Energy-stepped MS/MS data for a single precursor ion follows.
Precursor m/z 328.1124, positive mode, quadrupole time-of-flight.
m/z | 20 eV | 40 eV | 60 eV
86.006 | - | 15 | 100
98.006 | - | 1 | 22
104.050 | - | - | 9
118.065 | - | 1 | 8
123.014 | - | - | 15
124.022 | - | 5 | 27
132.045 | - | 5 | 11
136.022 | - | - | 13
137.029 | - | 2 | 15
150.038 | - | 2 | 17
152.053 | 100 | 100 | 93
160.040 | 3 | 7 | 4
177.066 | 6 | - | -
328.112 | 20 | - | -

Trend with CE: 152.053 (C8H10NS+) dominant early, 86.006 (C3H4NS+) dominant late.
1. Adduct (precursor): [M+H]+
2. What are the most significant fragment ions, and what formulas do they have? 152.053 C8H10NS+, 150.038 C8H8NS+, 137.029 C7H7NS+, 136.022 C7H6NS+, 132.045 C8H6NO+, 124.022 C6H6NS+, 123.014 C6H5NS+, 98.006 C4H4NS+
3. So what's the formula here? C17H17N3O2S
4. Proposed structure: c12ccccc1c(CC(=O)NC1(c3nccs3)CCCC1)no2
